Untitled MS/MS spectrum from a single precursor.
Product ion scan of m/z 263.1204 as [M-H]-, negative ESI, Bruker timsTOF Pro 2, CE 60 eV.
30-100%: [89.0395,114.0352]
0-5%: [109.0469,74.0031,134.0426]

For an [M-H]- ion, the uncharged species has mass 263.1204 + 1.0073 = 264.1277 Da.
10 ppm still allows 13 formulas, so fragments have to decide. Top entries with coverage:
C14H17FN2O2 +1.0 ppm, 100%
C7H17FN8S -1.6 ppm, 98%
C7H14F2N8O +6.9 ppm, 98%
With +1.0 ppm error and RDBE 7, C14H17FN2O2 fits the fragments better than the alternatives.
Peak-by-peak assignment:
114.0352 C8H4N-, loss of C6H12FNO2
109.0469 C7H6F-, loss of C7H10N2O2
89.0395 C7H5-, loss of C7H11FN2O2
Substructure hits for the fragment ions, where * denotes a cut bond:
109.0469 *c1ccc(C)c(F)c1
89.0395 *c1ccc(C)c(*)c1
Answer: C14H17FN2O2, CCN1CC(NC(=O)c2ccc(C)c(F)c2)CC1=O
